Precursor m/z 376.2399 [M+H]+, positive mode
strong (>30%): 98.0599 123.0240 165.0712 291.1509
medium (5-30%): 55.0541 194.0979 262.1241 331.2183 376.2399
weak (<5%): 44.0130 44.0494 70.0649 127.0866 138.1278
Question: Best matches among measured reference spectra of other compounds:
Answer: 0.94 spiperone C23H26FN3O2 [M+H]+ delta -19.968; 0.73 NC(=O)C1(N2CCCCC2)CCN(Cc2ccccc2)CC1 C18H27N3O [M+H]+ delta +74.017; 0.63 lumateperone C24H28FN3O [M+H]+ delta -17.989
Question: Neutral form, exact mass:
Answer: 375.2322
Question: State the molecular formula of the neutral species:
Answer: C21H30FN3O2
Question: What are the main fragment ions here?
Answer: 165.0712 C10H10FO+, 123.0240 C7H4FO+, 98.0599 C5H8NO+
Question: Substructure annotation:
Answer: amide, ketone, tertiary amine, benzene ring, piperidine, aryl fluoride
Question: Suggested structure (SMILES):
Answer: NC(=O)C1(N2CCCCC2)CCN(CCCC(=O)c2ccc(F)cc2)CC1
Question: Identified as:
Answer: Pipamperone
Question: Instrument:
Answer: Orbitrap ID-X
Question: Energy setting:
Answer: merged NCE 20/30/60
